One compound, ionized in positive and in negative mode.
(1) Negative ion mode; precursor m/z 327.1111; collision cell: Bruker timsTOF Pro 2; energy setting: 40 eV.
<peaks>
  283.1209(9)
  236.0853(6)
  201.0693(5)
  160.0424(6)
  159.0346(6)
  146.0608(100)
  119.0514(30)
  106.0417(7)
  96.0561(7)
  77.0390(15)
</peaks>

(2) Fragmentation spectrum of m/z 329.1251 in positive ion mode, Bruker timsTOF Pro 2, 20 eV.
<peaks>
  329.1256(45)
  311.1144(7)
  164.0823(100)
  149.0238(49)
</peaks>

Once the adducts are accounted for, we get 328.1184 from 327.1111 as [M-H]-, 328.1178 from 329.1251 as [M+H]+.
Formula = C16H16N4O4
Fragments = from the [M-H]- precursor, 283.1209 C15H15N4O2-; 236.0853 C14H10N3O-; 106.0417 C5H4N3-; 96.0561 C4H6N3-; 77.0390 C6H5-
Smiles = Cn1cc(N2CCC(NC(=O)c3ccc(C(=O)O)cc3)C2=O)cn1
